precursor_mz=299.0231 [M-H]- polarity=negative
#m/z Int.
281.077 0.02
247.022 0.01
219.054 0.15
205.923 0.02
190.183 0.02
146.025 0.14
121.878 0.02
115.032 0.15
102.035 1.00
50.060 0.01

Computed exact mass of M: 300.0302
Formula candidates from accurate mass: C15H9ClN2O3 (+0.7 ppm), C12H13Cl2F3O (+2.7 ppm), C11H7F3N4OS (+3.7 ppm), C9H9F4N2O3P (+5.6 ppm); 70 CHNOPSFCl formulas within 10 ppm
Proposed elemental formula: C15H9ClN2O3
Structure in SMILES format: O=C(O)c1ccccc1-c1nnc(-c2ccccc2Cl)o1
Instrument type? Bruker timsTOF Pro 2
Which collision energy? 60 eV
Collision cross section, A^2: 228.9
